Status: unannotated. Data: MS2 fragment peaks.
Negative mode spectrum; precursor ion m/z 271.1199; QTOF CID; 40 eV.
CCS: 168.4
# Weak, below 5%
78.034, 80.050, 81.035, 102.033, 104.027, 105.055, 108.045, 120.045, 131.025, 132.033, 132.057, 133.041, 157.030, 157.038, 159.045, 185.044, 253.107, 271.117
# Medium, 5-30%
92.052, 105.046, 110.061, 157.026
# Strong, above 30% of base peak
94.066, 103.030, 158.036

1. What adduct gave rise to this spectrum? [M-H]-
2. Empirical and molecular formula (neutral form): C14H16N4O2
3. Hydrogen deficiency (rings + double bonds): 9
4. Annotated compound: (1R,5S,6R)-6-(hydroxymethyl)-N-{pyrazolo[1,5-a]pyridin-3-yl}-3-azabicyclo[3.1.0]hexane-3-carboxamide
5. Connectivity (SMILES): O=C(Nc1cnn2ccccc12)N1CC2C(CO)C2C1
